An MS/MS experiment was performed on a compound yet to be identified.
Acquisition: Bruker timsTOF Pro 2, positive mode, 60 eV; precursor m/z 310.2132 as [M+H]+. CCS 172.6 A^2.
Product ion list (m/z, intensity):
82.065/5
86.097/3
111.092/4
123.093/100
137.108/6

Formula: C16H27N3O3
Smiles: CCCC(C)(NC(=O)CCc1c(C)nn(C)c1C)C(=O)OC
